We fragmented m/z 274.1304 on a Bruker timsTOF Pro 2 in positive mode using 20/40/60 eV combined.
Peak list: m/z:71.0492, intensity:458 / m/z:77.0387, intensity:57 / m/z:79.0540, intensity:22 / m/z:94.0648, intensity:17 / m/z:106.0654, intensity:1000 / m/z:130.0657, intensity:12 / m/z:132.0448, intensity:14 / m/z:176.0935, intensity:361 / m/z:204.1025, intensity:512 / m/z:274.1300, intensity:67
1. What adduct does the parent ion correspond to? [M+H]+
2. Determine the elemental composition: C13H15N5O2
3. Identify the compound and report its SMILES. c1cc(Cc2nnn[nH]2)ccc1NC(=O)C1CCCO1
4. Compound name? N-{4-[(1H-1,2,3,4-tetrazol-5-yl)methyl]phenyl}oxolane-2-carboxamide
